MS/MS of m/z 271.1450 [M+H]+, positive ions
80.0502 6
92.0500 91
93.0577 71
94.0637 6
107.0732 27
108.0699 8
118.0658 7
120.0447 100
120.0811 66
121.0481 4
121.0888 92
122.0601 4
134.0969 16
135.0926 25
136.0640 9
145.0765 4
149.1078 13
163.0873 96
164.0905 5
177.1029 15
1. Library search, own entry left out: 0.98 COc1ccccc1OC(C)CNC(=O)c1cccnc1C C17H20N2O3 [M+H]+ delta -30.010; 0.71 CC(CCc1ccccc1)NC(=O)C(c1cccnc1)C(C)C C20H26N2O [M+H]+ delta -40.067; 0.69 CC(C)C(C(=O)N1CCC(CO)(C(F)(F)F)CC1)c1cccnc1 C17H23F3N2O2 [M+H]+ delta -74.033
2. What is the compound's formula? C16H18N2O2
3. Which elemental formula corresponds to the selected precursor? C16H19N2O2+
4. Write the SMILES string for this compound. Cc1ncccc1C(=O)NCC(C)Oc1ccccc1
5. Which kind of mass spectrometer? Bruker timsTOF Pro 2
6. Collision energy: 40 eV
7. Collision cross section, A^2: 165.0
